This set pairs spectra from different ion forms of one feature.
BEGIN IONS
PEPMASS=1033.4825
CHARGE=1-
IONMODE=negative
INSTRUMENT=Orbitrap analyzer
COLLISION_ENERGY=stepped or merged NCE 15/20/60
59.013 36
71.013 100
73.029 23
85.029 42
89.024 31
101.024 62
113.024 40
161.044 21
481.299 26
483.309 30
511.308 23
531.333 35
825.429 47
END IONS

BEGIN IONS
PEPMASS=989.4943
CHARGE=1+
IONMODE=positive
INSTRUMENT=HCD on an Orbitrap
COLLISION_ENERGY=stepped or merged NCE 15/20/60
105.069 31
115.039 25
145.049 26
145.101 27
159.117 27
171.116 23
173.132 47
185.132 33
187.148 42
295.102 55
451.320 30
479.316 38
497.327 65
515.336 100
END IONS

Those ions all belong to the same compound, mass 988.4843 from 1033.4825 as [M+HCOO]-; 988.4870 from 989.4943 as [M+H]+.
FORMULA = C48H76O21
FRAGMENTS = from the [M+H]+ precursor, 295.102 C11H19O9+, 145.049 C6H9O4+, 115.039 C5H7O3+
CLASS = Lipids and lipid-like molecules / Prenol lipids
NP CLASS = Terpenoids; Triterpenoids; Oleanane triterpenoids
NAME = Esculentoside H
SMILES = COC(=O)C1(C)CCC2(C(=O)OC3OC(CO)C(O)C(O)C3O)CCC3(C)C(=CCC4C5(C)CC(O)C(OC6OCC(OC7OC(CO)C(O)C(O)C7O)C(O)C6O)C(C)(CO)C5CCC43C)C2C1
MAIN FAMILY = Phytolaccaceae
